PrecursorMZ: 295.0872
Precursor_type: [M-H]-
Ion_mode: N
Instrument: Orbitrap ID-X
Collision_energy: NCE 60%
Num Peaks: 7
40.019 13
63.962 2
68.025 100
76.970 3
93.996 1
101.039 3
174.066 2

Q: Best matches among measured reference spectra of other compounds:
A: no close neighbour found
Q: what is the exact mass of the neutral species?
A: 296.0943
Q: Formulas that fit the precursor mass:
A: C12H16N4O3S (+0.6 ppm), C20H12N2O (-1.6 ppm), C12H14ClFN6 (-2.6 ppm), C9H14F2N4O5 (+4.2 ppm); 19 CHNOPSFCl formulas within 5 ppm
Q: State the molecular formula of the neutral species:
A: C12H16N4O3S
Q: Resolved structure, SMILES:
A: CS(=O)(=O)NCCn1cc(C(O)c2ccccc2)nn1
